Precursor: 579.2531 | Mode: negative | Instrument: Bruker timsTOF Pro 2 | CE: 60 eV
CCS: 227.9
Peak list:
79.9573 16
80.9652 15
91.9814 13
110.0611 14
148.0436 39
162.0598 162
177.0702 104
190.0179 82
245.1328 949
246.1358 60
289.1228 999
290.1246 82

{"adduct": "[2M-H]-", "formula": "C12H22N2O4S", "groups": "carboxylic acid, sulfonamide, piperidine", "smiles": "O=C(O)C1CCN(S(=O)(=O)N2CCCCCC2)CC1", "name": "1-(azepane-1-sulfonyl)piperidine-4-carboxylic acid"}
